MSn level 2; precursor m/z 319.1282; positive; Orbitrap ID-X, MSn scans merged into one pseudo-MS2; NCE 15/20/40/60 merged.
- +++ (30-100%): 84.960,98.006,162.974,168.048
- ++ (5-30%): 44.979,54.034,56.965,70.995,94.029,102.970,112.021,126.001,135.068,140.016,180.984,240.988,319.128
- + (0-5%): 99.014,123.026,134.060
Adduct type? [M+H-H2O]+. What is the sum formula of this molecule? C17H21FN2O2S. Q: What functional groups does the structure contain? alcohol; secondary amine; benzene ring; thiazole; aryl fluoride. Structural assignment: CC(O)(CNCc1cnc(C2CCCO2)s1)c1ccc(F)cc1.
